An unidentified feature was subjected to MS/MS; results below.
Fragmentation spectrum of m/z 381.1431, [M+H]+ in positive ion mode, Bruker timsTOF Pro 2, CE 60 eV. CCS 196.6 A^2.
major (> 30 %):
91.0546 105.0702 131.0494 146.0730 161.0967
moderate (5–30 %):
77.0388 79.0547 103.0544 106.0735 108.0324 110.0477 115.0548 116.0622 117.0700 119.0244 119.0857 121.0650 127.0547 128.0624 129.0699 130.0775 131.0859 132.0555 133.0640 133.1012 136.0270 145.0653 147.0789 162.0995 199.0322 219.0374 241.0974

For [M+H]+ the neutral molecule weighs 381.1431 - 1.0073 = 380.1358.
Of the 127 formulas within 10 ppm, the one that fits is C19H19F3N2O3 (+2.8 ppm, RDBE 10).
Taking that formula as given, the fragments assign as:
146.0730 C10H10O+, loss of C9H10F3N2O2
145.0653 C10H9O+, loss of C9H11F3N2O2
131.0494 C9H7O+, loss of C10H13F3N2O2
129.0699 C10H9+, loss of C9H11F3N2O3
128.0624 C10H8+, loss of C9H12F3N2O3
110.0477 C5H6N2O+, loss of C14H14F3O2
105.0702 C8H9+, loss of C11H11F3N2O3
103.0544 C8H7+, loss of C11H13F3N2O3
91.0546 C7H7+, loss of C12H13F3N2O3
Give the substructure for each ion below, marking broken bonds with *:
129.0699 *c1cc(C2(*)CC2)ccc1C
128.0624 *c1cc(C2(*)CC2)ccc1C
110.0477 *Nc1ccc(O*)nc1
91.0546 *c1ccc(C)c(*)c1
Spectrum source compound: COc1cc(C2(C(=O)Nc3ccc(OCC(F)(F)F)nc3)CC2)ccc1C, C19H19F3N2O3.
